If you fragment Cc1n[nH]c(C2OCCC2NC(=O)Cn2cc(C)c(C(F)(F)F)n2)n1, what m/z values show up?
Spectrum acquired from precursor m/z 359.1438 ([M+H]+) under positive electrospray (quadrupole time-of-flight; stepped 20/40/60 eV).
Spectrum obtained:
359.1441: 100.0 (C14H18F3N6O2+) | 124.0872: 35.0 (C6H10N3+) | 151.0981: 30.4 (C7H11N4+) | 339.1379: 26.2 (C14H17F2N6O2+) | 163.0481: 21.2 (C6H6F3N2+) |
152.0842: 18.9 | 341.1335: 14.9 (C14H16F3N6O+) | 171.0368: 12.4 (C7H5F2N2O+) | 143.0419: 9.5 (C6H5F2N2+) | 139.0982: 9.4 (C6H11N4+) |
134.0715: 7.2 (C7H8N3+) | 110.0352: 6.5 (C4H4N3O+) | 163.0981: 6.5 (C8H11N4+) | 122.0716: 6.2 (C6H8N3+) | 110.0716: 6.1 (C5H8N3+) |
96.0560: 4.7 (C4H6N3+)
CCS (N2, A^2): 171.4
